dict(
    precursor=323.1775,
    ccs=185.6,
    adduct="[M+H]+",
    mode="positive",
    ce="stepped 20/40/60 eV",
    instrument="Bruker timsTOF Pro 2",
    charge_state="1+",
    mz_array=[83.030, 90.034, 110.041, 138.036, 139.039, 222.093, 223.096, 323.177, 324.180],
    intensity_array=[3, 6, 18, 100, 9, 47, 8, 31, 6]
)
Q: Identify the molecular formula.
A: C17H23FN2O3
Q: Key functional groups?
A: amide; benzene ring; aryl fluoride
Q: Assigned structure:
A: CC(C)CC(=O)Nc1ccc(C(=O)NC2CCCOC2)cc1F
Q: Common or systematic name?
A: 3-fluoro-4-(3-methylbutanamido)-N-(oxan-3-yl)benzamide
